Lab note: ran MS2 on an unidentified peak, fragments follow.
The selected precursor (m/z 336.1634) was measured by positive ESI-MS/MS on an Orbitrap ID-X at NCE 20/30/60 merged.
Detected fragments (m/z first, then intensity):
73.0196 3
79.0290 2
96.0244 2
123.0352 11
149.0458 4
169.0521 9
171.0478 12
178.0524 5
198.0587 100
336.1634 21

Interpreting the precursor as [M+H]+ gives M = 336.1634 - 1.0073, i.e. 335.1561 Da.
Mass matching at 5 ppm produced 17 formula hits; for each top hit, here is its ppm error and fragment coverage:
C16H19F2N5O +1.1 ppm, 100%
C18H25NO3S +1.8 ppm, 94%
C14H24F2N3O2P -3.9 ppm, 94%
C19H18FN5 +4.5 ppm, 91%
C12H26N5O2PS +4.9 ppm, 94%
C16H19F2N5O is favoured by the fragmentation data (+1.1 ppm; RDBE 9).
Reading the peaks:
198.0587 C7H6F2N5+, loss of C9H14O
178.0524 C7H5FN5+, loss of C9H15FO
171.0478 C6H5F2N4+, loss of C10H15NO
Identified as FC(F)c1nnc2ccc(N3CC4(CCOCC4)C3C3CC3)nn12 (molecular formula C16H19F2N5O).
